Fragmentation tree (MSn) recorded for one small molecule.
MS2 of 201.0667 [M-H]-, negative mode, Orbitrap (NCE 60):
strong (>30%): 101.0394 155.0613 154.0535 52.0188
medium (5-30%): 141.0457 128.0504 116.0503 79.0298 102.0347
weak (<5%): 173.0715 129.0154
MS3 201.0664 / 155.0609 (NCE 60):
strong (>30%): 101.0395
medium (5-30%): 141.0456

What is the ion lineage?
C11H9N2O2-, minus CH2O2 gives C10H7N2-
FORMULA: C11H10N2O2
SMILES: O=C(O)Cn1ccc(-c2ccccc2)n1
